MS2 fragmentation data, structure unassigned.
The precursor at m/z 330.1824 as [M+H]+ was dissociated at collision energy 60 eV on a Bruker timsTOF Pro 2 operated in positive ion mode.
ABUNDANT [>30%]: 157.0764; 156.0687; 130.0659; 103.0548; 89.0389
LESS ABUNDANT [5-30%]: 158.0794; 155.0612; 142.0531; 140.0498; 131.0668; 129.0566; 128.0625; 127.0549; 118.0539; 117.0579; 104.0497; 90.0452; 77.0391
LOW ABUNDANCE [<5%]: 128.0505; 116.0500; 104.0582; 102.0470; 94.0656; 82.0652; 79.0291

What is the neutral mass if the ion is [M+H]+? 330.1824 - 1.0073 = 329.1751 Da.
Of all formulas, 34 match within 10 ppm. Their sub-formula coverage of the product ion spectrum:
C18H23N3O3 +3.6 ppm, 90%
C16H20FN7 -3.9 ppm, 90%
C12H24N7O2P +6.7 ppm, 65%
C13H21F2N7O -7.4 ppm, 68%
C11H20FN9O2 +8.3 ppm, 67%
C16H20FN7 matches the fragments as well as C18H23N3O3; still, the formula is C18H23N3O3 (+3.6 ppm, RDBE 9).
Fragment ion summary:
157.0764 C10H9N2+, loss of C8H15NO3
156.0687 C10H8N2+, loss of C8H16NO3
155.0612 C10H7N2+, loss of C8H17NO3
130.0659 C9H8N+, loss of C9H16N2O3
117.0579 C8H7N+, loss of C10H17N2O3
103.0548 C8H7+, loss of C10H17N3O3
89.0389 C7H5+, loss of C11H19N3O3
Pretty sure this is COC(=O)C(O)C1CCN(Cc2cccc(-n3cccn3)c2)CC1 - formula checks out as C18H23N3O3.
